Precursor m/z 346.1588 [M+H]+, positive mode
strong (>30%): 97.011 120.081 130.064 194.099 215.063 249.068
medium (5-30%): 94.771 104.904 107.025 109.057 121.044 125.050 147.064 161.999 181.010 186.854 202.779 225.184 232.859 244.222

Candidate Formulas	C18H23N3O2S (+1.2 ppm), C16H28NO3PS (-3.6 ppm), C14H29ClFNO3S (-7.4 ppm), C10H24FN5O5S (+9.6 ppm), C15H19N7O3 (-9.9 ppm); 58 CHNOPSFCl formulas within 10 ppm
Formula	C18H23N3O2S
Groups	amide; urea; benzene ring; thiophene
Smiles	c1ccsc1CN(CC)C(=O)NC(C)c1cccc(NC(C)=O)c1
Instrument	Bruker timsTOF Pro 2
Collision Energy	40 eV
Ccs	190.9
